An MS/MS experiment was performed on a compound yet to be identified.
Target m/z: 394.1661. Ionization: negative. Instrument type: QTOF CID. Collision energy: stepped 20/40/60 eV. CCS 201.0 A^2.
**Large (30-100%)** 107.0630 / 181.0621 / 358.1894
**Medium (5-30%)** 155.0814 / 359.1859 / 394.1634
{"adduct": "[M+Cl]-", "neutral_mass": "359.1957", "precursor_ion": "C18H25ClN5O3-", "fragments": "358.1894 C18H24N5O3-, 155.0814 C7H11N2O2-", "formula": "C18H25N5O3", "smiles": "Cc1cnccc1NC(=O)NC(c1nc(C(C)C)no1)C1CCOCC1"}
